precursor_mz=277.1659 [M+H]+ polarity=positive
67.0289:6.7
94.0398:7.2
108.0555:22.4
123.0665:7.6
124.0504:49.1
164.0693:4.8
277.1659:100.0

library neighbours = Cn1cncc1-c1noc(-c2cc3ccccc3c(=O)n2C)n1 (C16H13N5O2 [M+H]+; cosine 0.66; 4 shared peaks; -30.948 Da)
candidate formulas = C14H20N4O2 (0.0 ppm), C14H28OS2 (+1.7 ppm), C11H21FN4O3 (-4.1 ppm), C9H20F4N4O (+4.7 ppm), C13H24O6 (+4.8 ppm); 6 CHNOPSFCl formulas within 5 ppm
formula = C14H20N4O2
fragments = 164.0693 C7H8N4O+; 123.0665 C5H7N4+; 67.0289 C3H3N2+
smiles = CCC1CC(Cc2nc(-c3cncn3C)no2)CCO1
instrument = Orbitrap ID-X
collision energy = stepped or merged NCE 20/60
